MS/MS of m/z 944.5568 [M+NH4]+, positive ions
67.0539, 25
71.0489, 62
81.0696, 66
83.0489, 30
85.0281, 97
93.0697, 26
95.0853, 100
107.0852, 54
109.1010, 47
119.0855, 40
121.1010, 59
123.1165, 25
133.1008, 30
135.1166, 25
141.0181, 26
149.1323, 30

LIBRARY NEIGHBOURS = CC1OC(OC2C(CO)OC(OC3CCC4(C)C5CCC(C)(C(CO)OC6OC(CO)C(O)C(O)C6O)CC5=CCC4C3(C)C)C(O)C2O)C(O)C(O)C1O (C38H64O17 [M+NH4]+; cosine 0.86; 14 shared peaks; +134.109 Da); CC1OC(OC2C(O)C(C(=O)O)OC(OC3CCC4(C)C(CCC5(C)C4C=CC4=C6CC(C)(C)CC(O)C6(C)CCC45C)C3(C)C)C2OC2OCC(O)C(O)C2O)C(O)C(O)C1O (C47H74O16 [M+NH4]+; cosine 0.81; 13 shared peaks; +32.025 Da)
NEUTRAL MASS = 926.5239
FORMULA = C48H78O17
CLASS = Prenol lipids / Terpene glycosides
SMILES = CC1OC(OC2C(OC3C(OC4CCC5(C)C(CCC6(C)C5CC=C5C7CC(C)(C)CC(O)C7(C)CCC56C)C4(C)C)OC(C(=O)O)C(O)C3O)OC(CO)C(O)C2O)C(O)C(O)C1O
REPORTED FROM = Pueraria montana, Abrus precatorius
INSTRUMENT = Orbitrap ID-X
COLLISION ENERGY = 60% (normalized)
